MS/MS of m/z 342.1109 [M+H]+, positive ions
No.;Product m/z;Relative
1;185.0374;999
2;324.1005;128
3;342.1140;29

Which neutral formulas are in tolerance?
C16H20ClNO5 (+1.8 ppm), C18H11N7O (+3.3 ppm), C13H25FNO2PS2 (-3.6 ppm); 74 CHNOPSFCl formulas within 10 ppm
What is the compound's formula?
C16H20ClNO5
Top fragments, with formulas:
324.1005 C16H19ClNO4+; 185.0374 C9H10ClO2+
What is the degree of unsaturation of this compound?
7
Proposed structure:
C1(C(=O)O)CCC(C(=O)NCc2cc(Cl)c(OC)c(OC)c2)C1
Any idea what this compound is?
rac-(1R,3S)-3-{[(3-chloro-4,5-dimethoxyphenyl)methyl]carbamoyl}cyclopentane-1-carboxylic acid
Instrument:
Bruker timsTOF Pro 2
Collision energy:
20 eV
CCS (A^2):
184.8
